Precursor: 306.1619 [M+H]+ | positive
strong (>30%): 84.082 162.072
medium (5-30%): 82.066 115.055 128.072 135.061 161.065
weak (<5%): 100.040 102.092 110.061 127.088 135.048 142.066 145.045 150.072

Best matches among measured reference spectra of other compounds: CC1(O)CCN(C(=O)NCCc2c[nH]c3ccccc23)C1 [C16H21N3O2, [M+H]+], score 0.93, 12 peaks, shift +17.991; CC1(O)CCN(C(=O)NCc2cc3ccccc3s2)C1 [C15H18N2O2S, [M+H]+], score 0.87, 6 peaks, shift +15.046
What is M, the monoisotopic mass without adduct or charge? 305.1540
Formulas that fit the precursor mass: C18H24ClNO (-0.1 ppm), C8H22ClF2N7O (+1.2 ppm), C16H20FN3O2 (+2.2 ppm); 20 CHNOPSFCl formulas within 10 ppm
Molecular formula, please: C16H20FN3O2
Fragment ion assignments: 162.072 C10H9FN+; 128.072 C6H10NO2+; 84.082 C5H10N+
Putative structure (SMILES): CC1(O)CCN(C(=O)NCCc2c[nH]c3cc(F)ccc23)C1
Instrument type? Bruker timsTOF Pro 2
Energy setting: 40 eV
CCS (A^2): 168.2
